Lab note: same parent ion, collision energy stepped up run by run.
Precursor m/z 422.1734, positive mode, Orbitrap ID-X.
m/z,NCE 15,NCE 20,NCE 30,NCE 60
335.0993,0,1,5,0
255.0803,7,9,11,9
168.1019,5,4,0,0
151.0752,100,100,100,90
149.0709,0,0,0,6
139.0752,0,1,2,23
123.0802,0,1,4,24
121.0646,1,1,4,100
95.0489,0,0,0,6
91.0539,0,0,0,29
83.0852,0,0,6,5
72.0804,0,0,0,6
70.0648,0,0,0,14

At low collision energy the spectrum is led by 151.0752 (C9H11O2+); at high energy, 121.0646 (C8H9O+) takes over.
1. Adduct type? [M+H]+
2. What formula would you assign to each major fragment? 151.0752 C9H11O2+; 139.0752 C8H11O2+; 123.0802 C8H11O+; 121.0646 C8H9O+; 91.0539 C7H7+; 70.0648 C4H8N+
3. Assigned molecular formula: C20H27N3O5S
4. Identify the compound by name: N-[(2,5-DIMETHOXYPHENYL)METHYL]-3,5-DIMETHYL-4-(PYRROLIDINE-1-SULFONYL)-1H-PYRROLE-2-CARBOXAMIDE
5. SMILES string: N(Cc1cc(OC)ccc1OC)C(=O)c1[nH]c(C)c(S(=O)(=O)N2CCCC2)c1C
